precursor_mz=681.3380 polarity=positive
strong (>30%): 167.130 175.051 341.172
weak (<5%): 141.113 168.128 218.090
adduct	[2M+H]+
formula	C17H20N6O2
fragments	341.172 C17H21N6O2+; 175.051 C9H7N2O2+; 167.130 C8H15N4+
smiles	C1Cn2c(nnc2C(C)C)CN1C(=O)c1cc(-c2ccc(C)o2)n[nH]1
instrument	Bruker timsTOF Pro 2
collision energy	60 eV
ccs	270.9
